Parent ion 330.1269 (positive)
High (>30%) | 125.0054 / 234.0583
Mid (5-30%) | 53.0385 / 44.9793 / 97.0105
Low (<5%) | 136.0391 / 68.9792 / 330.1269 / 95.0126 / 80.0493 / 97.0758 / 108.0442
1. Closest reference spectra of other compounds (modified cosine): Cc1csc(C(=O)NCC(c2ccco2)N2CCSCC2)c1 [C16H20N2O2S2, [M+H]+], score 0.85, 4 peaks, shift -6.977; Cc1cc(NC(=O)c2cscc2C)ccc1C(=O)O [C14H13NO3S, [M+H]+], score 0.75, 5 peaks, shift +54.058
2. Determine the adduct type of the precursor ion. [M+H]+
3. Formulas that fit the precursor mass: C17H19N3O2S (-0.5 ppm), C10H19N9S2 (-2.6 ppm), C10H16FN9OS (+4.2 ppm); 26 CHNOPSFCl formulas within 5 ppm
4. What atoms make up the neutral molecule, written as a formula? C17H19N3O2S
5. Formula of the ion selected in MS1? C17H20N3O2S+
6. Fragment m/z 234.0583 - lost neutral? C5H8N2
7. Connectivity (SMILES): Cc1csc(C(=O)NCC(c2ccco2)n2nc(C)cc2C)c1
8. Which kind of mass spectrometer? Orbitrap ID-X, MSn scans merged into one pseudo-MS2
9. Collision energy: stepped or merged NCE 15/20/40/60
